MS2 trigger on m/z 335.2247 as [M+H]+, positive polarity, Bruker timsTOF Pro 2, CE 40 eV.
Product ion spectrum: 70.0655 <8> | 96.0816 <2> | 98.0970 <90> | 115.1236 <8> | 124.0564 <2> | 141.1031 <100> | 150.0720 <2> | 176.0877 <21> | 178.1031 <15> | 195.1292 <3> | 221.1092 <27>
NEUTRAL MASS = 334.2169
PRECURSOR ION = C18H28FN4O+
FRAGMENTS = 221.1092 C12H14FN2O+, 195.1292 C11H16FN2+, 178.1031 C11H13FN+, 176.0877 C11H11FN+, 141.1031 C7H13N2O+, 115.1236 C6H15N2+, 98.0970 C6H12N+, 70.0655 C4H8N+
DIAGNOSTIC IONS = 70.0655 = pyrrolinium (proline/pyrrolidine immonium)
FORMULA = C18H27FN4O
RDBE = 7
GROUPS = tertiary amine, aniline nitrogen, urea, benzene ring, piperidine, pyrrolidine, aryl fluoride
SMILES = CN1CCCC(NC(=O)NCC2CCN(c3ccc(F)cc3)C2)C1
NAME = 3-{[1-(4-fluorophenyl)pyrrolidin-3-yl]methyl}-1-(1-methylpiperidin-3-yl)urea
